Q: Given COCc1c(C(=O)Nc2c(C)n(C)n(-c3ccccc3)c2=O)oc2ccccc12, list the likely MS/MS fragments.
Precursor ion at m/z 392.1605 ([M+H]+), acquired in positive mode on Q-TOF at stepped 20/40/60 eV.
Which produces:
s over 30%: [360.136 [C21H18N3O3+]]
m 5 to 30%: [392.162 [C22H22N3O4+] 159.045 [C10H7O2+] 267.078 [C15H11N2O3+] 189.056 [C11H9O3+] 131.050 [C9H7O+] 241.099 186.058 [C11H8NO2+] 374.151 [C22H20N3O3+]]
w up to 5%: [239.083 210.057 161.061 [C10H9O2+]]
Ion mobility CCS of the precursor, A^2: 194.6
